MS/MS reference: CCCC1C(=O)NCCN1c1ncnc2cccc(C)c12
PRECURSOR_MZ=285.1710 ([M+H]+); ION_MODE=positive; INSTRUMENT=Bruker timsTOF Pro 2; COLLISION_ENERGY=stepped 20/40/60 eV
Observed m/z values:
m/z (Th);Rel. Int.
285.172;1000
186.103;313
170.072;168
158.072;165
160.088;148
143.061;105
213.114;105
172.087;95
157.065;88
229.109;60
184.087;59
144.067;57
145.076;48
257.176;45
116.050;40
126.091;37
83.049;32
168.068;26
